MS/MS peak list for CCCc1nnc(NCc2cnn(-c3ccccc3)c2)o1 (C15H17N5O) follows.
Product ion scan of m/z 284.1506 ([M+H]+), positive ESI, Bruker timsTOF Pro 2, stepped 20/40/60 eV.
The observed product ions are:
strong (>30%): 157.077 [C10H9N2+]
medium (5-30%): 130.066 128.050 [C9H6N+] 117.057 104.050 103.055 77.039 [C6H5+]
weak (<5%): 142.054 [C9H6N2+]
Collision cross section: 172.0
